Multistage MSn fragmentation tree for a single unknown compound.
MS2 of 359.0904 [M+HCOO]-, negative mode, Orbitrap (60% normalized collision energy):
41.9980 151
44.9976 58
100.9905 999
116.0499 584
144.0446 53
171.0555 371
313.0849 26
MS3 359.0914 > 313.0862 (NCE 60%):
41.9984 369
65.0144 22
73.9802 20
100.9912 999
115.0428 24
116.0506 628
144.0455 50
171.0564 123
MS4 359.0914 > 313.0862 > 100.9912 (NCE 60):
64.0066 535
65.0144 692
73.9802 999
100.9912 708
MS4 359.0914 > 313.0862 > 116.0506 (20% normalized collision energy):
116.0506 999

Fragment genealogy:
C17H16ClN4O3- -(CH2O2)-> C16H14ClN4O- -(C13H12N2O)-> C3H2ClN2-
C17H16ClN4O3- -(CH2O2)-> C16H14ClN4O- -(C8H8ClN3O)-> C8H6N-
{"formula": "C16H15ClN4O", "name": "2-{3-[(4-chloro-1H-pyrazol-1-yl)methyl]azetidine-1-carbonyl}-1H-indole", "smiles": "O=C(c1cc2ccccc2[nH]1)N1CC(Cn2cc(Cl)cn2)C1"}
